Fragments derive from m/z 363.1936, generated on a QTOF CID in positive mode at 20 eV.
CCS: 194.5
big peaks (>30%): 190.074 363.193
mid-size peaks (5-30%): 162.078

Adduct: [M+H]+
Neutral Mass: 362.1855
Candidate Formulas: C19H26F4O2 (-1.6 ppm), C20H22N6O (+2.2 ppm), C15H30F3O4P (+8.1 ppm); 54 CHNOPSFCl formulas within 10 ppm
Formula: C20H22N6O
Fragments: 190.074 C8H8N5O+; 162.078 C7H8N5+
Smiles: Cc1ccccc1C1=CCN(C(=O)CN(C)c2ncnc3nc[nH]c23)CC1
